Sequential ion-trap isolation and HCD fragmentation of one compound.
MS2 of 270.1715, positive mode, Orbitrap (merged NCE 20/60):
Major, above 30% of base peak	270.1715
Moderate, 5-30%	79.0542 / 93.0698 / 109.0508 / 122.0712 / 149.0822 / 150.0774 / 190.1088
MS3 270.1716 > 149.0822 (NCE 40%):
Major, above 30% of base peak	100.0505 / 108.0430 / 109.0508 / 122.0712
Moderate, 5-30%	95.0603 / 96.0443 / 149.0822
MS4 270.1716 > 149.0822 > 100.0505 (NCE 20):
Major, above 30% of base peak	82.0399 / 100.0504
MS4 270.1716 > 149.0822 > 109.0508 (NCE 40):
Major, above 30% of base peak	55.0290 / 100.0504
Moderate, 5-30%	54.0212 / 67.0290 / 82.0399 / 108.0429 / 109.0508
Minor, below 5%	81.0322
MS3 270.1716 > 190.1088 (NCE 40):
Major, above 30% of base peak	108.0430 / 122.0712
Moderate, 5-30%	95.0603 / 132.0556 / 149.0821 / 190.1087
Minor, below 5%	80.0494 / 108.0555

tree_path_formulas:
C15H20N5+ -(C6H8)-> C9H12N5+
adduct	[M+H]+
formula	C15H19N5
smiles	Cc1nc(NCC2CC3C=CC2CC3)cc2nncn12
